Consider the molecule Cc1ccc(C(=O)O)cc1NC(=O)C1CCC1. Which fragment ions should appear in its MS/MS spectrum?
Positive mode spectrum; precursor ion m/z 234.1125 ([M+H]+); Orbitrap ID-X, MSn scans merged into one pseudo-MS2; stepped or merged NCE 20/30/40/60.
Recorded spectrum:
BIG PEAKS: m/z 55.0541 [C4H7+], 93.0572 [C6H7N+], 160.0756 [C10H10NO+], 188.0705 [C11H10NO2+], 216.1017 [C13H14NO2+]
MID-SIZE PEAKS: m/z 55.0178 [C3H3O+], 77.0385 [C6H5+], 79.0541 [C6H7+], 89.0385 [C7H5+], 95.0490 [C6H7O+], 108.0806 [C7H10N+], 117.0572 [C8H7N+]
